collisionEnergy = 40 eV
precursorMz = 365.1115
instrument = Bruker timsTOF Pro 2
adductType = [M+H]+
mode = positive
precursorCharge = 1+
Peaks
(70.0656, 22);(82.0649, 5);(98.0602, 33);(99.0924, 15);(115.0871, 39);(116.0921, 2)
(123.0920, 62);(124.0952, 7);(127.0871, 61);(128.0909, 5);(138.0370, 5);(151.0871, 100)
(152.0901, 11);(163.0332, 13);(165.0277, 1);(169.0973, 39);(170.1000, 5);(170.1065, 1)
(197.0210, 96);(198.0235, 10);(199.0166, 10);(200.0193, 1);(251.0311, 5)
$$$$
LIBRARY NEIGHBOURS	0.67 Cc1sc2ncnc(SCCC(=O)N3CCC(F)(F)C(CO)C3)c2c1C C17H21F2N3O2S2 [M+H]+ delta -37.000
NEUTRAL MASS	364.1028
CANDIDATE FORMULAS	C10H22F2N4O4S2 (-2.3 ppm), C16H20N4O2S2 (+4.0 ppm), C8H19F3N8OS2 (-9.1 ppm); 130 CHNOPSFCl formulas within 10 ppm
FORMULA	C16H20N4O2S2
GROUPS	amide, lactam, thioether, thiophene, pyrimidine
SMILES	Cc1sc2ncnc(SCCC(=O)NC3CCCNC3=O)c2c1C
NAME	3-({5,6-dimethylthieno[2,3-d]pyrimidin-4-yl}sulfanyl)-N-(2-oxopiperidin-3-yl)propanamide
